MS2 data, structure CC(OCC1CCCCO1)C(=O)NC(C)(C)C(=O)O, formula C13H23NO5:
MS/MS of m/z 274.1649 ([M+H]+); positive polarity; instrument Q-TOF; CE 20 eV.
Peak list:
above 30% of base peak: [99.081; 143.108]
5-30%: [81.070; 104.072; 130.087; 176.093; 228.160; 256.155; 274.166]
below 5%: [86.060; 97.065; 158.082; 233.083]
